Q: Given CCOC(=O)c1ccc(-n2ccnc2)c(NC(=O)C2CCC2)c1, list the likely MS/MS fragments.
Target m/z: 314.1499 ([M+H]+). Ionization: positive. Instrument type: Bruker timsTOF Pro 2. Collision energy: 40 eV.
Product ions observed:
240.0769 100
204.0772 53
258.0874 27
268.1080 25
232.1084 23
286.1182 16
190.0503 11
186.0660 7
218.0810 3
213.0661 3
Collision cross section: 180.2
